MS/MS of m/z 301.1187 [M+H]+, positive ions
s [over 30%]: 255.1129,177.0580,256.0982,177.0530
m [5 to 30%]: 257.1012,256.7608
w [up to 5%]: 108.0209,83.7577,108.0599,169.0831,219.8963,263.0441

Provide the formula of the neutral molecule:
C16H16N2O4
Predicted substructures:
carboxylic acid, amide, benzene ring
Write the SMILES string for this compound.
Cn1cccc1C(=O)NC(C(=O)O)c1ccc2c(c1)CCO2
Which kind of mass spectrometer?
Bruker timsTOF Pro 2
Which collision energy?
20 eV
Collision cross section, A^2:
252.4
